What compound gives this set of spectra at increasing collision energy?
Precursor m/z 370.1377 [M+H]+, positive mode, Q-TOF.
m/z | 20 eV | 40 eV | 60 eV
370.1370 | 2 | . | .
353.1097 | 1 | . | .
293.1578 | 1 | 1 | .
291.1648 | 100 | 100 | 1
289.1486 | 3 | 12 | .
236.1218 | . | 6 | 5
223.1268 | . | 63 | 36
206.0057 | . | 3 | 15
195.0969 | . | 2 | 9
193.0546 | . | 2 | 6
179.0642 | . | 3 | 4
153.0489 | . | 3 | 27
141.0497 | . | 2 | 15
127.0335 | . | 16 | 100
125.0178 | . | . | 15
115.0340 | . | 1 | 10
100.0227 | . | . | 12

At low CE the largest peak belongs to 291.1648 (C15H23N4S+); by high CE, 127.0335 (C5H7N2S+) is largest.
1. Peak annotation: 291.1648 C15H23N4S+; 289.1486 C15H21N4S+; 223.1268 C12H19N2S+; 153.0489 C7H9N2S+; 141.0497 C6H9N2S+; 127.0335 C5H7N2S+; 125.0178 C5H5N2S+; 100.0227 C4H6NS+
2. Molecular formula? C15H23N5O2S2
3. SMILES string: Cc1nc(N2CCC(CCCn3ccnc3)CC2)sc1S(N)(=O)=O
